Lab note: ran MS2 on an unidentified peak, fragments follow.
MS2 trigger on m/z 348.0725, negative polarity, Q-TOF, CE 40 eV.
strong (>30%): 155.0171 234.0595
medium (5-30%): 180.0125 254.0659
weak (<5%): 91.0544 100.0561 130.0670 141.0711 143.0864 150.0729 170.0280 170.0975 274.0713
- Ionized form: [M-H]-
- Enter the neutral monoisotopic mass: 349.0796
- The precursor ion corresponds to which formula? C14H16F2NO5S-
- Product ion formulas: 254.0659 C12H13FNO2S-; 234.0595 C12H12NO2S-; 155.0171 C7H7O2S-
- Annotation, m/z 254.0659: C12H13FNO2S-
- Loss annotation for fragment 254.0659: C2H3FO3
- Elemental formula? C14H17F2NO5S
- DBE: 6
- What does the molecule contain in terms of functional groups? carboxylic acid; alcohol; sulfonamide; benzene ring; piperidine
- Structure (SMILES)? Cc1c(C(=O)O)cccc1S(=O)(=O)N1CCC(F)(F)C(CO)C1
